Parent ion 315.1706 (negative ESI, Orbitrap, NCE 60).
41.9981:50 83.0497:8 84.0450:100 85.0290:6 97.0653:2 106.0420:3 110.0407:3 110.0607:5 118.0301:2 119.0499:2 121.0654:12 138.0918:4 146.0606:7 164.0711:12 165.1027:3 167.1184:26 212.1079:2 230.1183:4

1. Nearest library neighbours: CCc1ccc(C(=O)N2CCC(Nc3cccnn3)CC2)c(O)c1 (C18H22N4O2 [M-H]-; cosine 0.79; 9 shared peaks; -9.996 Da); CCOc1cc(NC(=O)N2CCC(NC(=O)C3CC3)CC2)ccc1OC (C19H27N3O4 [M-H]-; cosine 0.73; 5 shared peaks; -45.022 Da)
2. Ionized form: [M-H]-
3. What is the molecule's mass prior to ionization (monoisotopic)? 316.1787
4. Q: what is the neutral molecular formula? C18H24N2O3
5. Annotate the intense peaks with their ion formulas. 167.1184 C9H15N2O-; 164.0711 C9H10NO2-; 146.0606 C9H8NO-; 121.0654 C8H9O-; 110.0607 C6H8NO-; 84.0450 C4H6NO-; 83.0497 C5H7O-; 41.9981 CNO-
6. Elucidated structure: CCc1ccc(O)c(C(=O)N2CCC(NC(=O)C3CC3)CC2)c1
